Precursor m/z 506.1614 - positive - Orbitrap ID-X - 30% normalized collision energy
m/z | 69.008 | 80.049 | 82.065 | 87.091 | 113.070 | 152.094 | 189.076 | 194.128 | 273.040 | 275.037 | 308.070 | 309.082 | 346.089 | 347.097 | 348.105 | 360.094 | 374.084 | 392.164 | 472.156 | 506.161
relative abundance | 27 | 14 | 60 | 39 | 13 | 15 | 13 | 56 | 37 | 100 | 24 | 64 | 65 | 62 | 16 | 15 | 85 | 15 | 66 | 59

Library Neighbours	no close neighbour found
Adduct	[M+H]+
Formula	C21H24FN7O5S
Fragments	472.156 C21H23FN7O3S+; 347.097 C16H16FN4O2S+; 309.082 C13H14FN4O2S+
Rdbe	13
Class	Benzenesulfonyl compounds
Smiles	CC(C)c1noc(C2CCN(c3ncnc(Nc4ccc(S(C)(=O)=O)cc4F)c3[N+](=O)[O-])CC2)n1
